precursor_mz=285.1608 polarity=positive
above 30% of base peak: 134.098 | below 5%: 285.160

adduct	[M+H]+
formula	C17H20N2O2
fragments	134.098 C9H12N+
smiles	COc1ccc(NC(=O)CNc2cc(C)cc(C)c2)cc1
name	2-[(3,5-dimethylphenyl)amino]-N-(4-methoxyphenyl)acetamide
instrument	Bruker timsTOF Pro 2
collision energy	20 eV
ccs	173.3
